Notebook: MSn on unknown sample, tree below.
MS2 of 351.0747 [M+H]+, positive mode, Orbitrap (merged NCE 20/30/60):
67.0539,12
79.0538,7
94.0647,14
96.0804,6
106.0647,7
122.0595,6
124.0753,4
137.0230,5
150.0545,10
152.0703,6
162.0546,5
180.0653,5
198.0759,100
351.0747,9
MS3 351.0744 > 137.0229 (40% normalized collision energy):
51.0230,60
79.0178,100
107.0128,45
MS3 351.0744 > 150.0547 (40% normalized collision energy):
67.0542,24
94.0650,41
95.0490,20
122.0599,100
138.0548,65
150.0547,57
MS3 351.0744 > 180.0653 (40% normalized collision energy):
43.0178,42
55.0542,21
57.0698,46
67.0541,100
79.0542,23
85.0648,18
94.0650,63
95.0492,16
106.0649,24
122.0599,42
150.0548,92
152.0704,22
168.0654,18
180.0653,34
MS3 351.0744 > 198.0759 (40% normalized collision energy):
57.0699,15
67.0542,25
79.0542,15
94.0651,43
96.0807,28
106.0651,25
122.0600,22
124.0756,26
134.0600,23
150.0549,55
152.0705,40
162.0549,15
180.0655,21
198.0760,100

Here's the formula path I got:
C16H16ClN2O5+ -(C9H11ClN2O2)-> C7H5O3+
C16H16ClN2O5+ -(C8H8ClNO3)-> C8H8NO2+
C16H16ClN2O5+ -(C7H6ClNO2)-> C9H10NO3+
What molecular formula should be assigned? C16H15ClN2O5
What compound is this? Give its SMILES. O=C(Nc1cc2c(cc1Cl)OCO2)c1coc(C2CCOCC2)n1
